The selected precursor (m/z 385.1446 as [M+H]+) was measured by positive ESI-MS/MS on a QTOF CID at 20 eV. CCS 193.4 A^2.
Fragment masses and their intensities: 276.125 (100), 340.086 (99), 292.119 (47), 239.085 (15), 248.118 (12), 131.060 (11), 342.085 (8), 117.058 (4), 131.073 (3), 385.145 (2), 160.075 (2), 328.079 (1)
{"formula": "C18H20N6O2S", "smiles": "CN(C)S(=O)(=O)c1ccc2c(c1)CCN2Cc1nnnn1-c1ccccc1"}
